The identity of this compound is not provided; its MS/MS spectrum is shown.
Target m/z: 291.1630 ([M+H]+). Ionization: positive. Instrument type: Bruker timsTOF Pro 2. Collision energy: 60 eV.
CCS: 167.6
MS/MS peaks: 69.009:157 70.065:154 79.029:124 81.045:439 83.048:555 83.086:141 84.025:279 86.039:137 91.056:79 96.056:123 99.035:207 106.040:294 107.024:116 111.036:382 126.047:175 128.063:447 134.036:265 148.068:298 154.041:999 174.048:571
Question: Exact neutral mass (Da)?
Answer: 290.1554
Question: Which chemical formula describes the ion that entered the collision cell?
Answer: C12H21F2N4O2+
Question: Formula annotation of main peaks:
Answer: 174.048 C6H6F2N3O+; 154.041 C6H5FN3O+; 111.036 C5H4FN2+; 83.048 C5H7O+; 81.045 C4H5N2+
Question: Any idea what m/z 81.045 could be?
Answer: C4H5N2+
Question: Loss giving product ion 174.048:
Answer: C6H15NO
Question: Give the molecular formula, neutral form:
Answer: C12H20F2N4O2
Question: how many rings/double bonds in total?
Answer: 4
Question: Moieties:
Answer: alcohol, urea, pyrazole
Question: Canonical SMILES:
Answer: CC(C)(C)C(CO)NC(=O)Nc1ccn(CC(F)F)n1
